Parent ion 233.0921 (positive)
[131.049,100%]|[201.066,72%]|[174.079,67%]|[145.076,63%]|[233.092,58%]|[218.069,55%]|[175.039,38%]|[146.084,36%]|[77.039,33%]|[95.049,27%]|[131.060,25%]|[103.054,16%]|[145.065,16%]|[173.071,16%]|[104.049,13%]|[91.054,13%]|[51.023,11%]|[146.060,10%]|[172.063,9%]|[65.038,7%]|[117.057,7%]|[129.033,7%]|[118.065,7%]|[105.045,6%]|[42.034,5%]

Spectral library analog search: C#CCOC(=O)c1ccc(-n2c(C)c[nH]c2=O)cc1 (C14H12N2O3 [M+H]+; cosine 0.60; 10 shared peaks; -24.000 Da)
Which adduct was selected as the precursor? [M+H]+
Candidate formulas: C12H12N2O3 (+0.1 ppm), C10H14F2N2S (+1.1 ppm), C7H13ClN6O (+3.8 ppm), C6H13N6O2P (+4.6 ppm), C9H13FN2O4 (-4.8 ppm); 8 CHNOPSFCl formulas within 5 ppm
Which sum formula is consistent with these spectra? C12H12N2O3
Can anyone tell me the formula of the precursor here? C12H13N2O3+
Which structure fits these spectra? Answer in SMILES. COc1ccc(C(=O)O)cc1-c1ccn(C)n1
Instrument: Orbitrap ID-X, MSn scans merged into one pseudo-MS2
CE: NCE 20/40/45/60 merged
